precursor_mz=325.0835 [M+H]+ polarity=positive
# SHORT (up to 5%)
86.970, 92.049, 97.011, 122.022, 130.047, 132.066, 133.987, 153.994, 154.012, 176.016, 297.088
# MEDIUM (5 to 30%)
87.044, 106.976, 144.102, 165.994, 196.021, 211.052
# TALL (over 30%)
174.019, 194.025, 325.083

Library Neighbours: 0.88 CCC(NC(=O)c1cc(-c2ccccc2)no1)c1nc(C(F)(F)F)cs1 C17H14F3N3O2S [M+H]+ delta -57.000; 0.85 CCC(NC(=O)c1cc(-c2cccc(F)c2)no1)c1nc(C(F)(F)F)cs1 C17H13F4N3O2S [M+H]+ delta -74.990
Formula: C12H15F3N2O3S
Groups: amide, thiazole, trifluoromethyl
Smiles: CCC(NC(=O)C1COCCO1)c1nc(C(F)(F)F)cs1
Instrument: Bruker timsTOF Pro 2
Collision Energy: 20/40/60 eV combined
Ccs: 166.3
